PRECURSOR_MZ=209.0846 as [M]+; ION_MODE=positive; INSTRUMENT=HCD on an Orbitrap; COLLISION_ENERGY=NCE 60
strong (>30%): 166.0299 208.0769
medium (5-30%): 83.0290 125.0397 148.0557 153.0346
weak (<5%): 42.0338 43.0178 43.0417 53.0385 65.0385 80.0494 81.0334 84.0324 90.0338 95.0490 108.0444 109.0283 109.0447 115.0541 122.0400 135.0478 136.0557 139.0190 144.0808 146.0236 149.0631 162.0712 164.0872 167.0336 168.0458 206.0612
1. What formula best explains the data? C11H12FNO2
2. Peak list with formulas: 208.0769 C11H11FNO2+; 166.0299 C8H5FNO2+; 153.0346 C8H6FO2+; 148.0557 C9H7FN+; 139.0190 C7H4FO2+; 125.0397 C7H6FO+; 122.0400 C7H5FN+; 90.0338 C6H4N+
3. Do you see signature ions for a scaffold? 109.0447 = fluorobenzyl
4. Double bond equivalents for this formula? 6
5. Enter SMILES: O=C(O)c1ccc(N2CCCC2)c(F)c1
6. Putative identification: 3-fluoro-4-pyrrolidinobenzoic acid
